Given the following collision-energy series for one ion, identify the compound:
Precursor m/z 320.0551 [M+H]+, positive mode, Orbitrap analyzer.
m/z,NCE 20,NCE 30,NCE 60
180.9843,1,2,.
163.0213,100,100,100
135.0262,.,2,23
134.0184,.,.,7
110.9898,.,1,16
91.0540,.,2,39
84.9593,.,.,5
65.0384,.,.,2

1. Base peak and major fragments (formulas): 163.0213 C9H7OS+, 135.0262 C8H7S+
2. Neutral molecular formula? C16H11F2NO2S
3. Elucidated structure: O=C(NCc1ccc(-c2ccsc2)o1)c1c(F)cccc1F
